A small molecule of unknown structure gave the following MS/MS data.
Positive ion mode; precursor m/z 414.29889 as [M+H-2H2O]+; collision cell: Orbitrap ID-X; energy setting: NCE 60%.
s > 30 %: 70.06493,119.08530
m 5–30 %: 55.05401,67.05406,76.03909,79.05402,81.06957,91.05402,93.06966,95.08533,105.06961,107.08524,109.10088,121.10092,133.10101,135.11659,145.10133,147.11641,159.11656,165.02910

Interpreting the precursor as [M+H-2H2O]+ gives M = 414.29889 + 35.0139, i.e. 449.3127 Da.
Of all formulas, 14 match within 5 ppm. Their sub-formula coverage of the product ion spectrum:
C19H40FN7O4 +0.4 ppm, 98%
C20H44N5O4P -0.8 ppm, 98%
C22H39N7O3 +2.9 ppm, 93%
C26H43NO5 -3.1 ppm, 98%
Equal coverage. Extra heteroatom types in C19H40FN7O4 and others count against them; C26H43NO5 stands (-3.1 ppm, RDBE 6).
The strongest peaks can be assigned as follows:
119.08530 C9H11+, loss of C17H29NO3
107.08524 C8H11+, loss of C18H29NO3
105.06961 C8H9+, loss of C18H31NO3
95.08533 C7H11+, loss of C19H29NO3
81.06957 C6H9+, loss of C20H31NO3
76.03909 C2H6NO2+, loss of C24H34O
70.06493 C4H8N+, loss of C22H32O3
Structure: C12C(O)CC3CC(O)CCC3(C)C1CCC1(C)C(C(C)CCC(=O)NCC(=O)O)CCC21 (C26H43NO5).
Biosynthetic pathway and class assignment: Terpenoids; Steroids; Cholane steroids
Most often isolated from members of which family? Hominidae
